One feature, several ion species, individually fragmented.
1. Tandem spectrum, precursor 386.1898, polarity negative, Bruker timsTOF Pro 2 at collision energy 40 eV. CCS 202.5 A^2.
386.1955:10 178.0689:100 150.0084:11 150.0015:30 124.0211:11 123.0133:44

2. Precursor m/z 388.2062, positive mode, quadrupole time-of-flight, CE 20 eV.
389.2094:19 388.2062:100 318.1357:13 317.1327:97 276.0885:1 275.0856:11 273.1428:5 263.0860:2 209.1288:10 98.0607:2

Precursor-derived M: 387.1971 from 386.1898 as [M-H]-; 387.1989 from 388.2062 as [M+H]+.
Formula: C21H29N3O2S
Fragments: from the [M+H]+ precursor, 317.1327 C17H21N2O2S+, 275.0856 C14H15N2O2S+, 273.1428 C16H21N2S+, 209.1288 C11H17N2O2+
Smiles: CC1CCN(C(=O)C2CCN(C(=O)N3CCCC3)CC2)c2ccccc2S1
Name: 2-methyl-5-[1-(pyrrolidine-1-carbonyl)piperidine-4-carbonyl]-2,3,4,5-tetrahydro-1,5-benzothiazepine
